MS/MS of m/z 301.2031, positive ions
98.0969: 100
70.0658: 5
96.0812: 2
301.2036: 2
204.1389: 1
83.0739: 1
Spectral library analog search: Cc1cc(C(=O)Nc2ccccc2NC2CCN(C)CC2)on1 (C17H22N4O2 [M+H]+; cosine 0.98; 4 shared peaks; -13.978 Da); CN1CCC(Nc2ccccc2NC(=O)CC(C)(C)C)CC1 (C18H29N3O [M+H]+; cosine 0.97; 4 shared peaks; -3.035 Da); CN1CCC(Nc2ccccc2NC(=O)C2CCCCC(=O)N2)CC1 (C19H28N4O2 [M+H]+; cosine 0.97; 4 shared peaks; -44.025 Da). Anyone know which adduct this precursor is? [M+H]+. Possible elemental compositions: C14H25FN4O2 (-1.1 ppm), C17H24N4O (+2.7 ppm), C17H32S2 (+4.3 ppm); 11 CHNOPSFCl formulas within 10 ppm. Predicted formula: C17H24N4O. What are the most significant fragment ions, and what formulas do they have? 98.0969 C6H12N+, 70.0658 C4H8N+. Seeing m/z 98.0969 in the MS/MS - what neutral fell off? C11H13N3O. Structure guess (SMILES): CN1CCC(Oc2ccc(CNCc3ncc[nH]3)cc2)CC1. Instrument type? Bruker timsTOF Pro 2. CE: 20/40/60 eV combined.
